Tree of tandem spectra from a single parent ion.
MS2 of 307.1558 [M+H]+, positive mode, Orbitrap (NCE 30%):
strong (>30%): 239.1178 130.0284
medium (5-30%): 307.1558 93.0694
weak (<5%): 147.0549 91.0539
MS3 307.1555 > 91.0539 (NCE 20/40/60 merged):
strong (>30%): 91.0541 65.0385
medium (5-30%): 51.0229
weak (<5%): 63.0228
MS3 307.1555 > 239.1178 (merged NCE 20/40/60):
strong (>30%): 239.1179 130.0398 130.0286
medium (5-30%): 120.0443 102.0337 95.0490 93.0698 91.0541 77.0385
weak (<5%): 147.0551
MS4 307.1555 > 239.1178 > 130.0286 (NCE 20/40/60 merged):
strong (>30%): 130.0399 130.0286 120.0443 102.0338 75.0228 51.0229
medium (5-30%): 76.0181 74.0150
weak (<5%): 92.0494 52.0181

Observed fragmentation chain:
C18H19N4O+ -(C11H12N4O)-> C7H7+
C18H19N4O+ -(C3H4N2)-> C15H15N2O+ -(C7H11N)-> C8H4NO+
formula: C18H18N4O
smiles: N#Cc1cccc(C(=O)N2C3CCC2CC(n2cccn2)C3)c1
